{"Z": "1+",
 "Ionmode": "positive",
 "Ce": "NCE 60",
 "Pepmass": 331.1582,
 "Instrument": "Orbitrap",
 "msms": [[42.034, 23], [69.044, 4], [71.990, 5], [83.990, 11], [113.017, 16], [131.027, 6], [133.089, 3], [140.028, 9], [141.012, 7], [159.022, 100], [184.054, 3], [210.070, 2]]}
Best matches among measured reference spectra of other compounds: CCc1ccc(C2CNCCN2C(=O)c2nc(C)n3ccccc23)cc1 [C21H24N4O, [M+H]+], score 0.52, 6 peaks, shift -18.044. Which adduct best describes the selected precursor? [M+H]+. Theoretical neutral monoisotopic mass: 330.1514. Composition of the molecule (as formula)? C17H22N4OS. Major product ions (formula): 113.017 C4H5N2S+, 83.990 C3H2NS+, 42.034 C2H4N+. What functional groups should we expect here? amide; aniline nitrogen; benzene ring; piperazine; thiazole. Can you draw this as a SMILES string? s1cc(C(=O)N2CCN(c3cccc(C)c3C)CC2)nc1NC.
